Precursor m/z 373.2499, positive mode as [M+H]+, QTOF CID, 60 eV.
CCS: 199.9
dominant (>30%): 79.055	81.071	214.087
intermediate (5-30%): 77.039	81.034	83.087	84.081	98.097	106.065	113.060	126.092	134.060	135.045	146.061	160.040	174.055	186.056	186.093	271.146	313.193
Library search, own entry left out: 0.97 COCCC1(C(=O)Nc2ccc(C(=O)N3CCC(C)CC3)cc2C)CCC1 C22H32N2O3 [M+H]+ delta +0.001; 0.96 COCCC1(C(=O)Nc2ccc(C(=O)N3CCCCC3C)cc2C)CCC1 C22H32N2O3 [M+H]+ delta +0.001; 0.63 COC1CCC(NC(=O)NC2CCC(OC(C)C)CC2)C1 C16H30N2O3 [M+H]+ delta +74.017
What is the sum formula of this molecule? C22H32N2O3
What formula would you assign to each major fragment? 313.193 C19H25N2O2+; 214.087 C13H12NO2+; 134.060 C8H8NO+; 113.060 C6H9O2+; 98.097 C6H12N+; 81.071 C6H9+; 79.055 C6H7+; 77.039 C6H5+
Structural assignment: CC1CCCN(C(=O)c2ccc(NC(=O)C3(CCOC)CCC3)c(C)c2)C1
